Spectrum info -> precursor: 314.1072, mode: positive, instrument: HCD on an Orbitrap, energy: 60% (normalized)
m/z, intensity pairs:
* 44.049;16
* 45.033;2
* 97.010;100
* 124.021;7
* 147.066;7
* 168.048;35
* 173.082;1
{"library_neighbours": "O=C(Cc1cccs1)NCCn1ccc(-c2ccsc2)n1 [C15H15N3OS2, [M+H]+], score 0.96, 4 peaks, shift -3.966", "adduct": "[M+H]+", "formula": "C15H15N5OS", "smiles": "O=C(Cc1ccsc1)NCCn1ccc(-c2cnccn2)n1"}
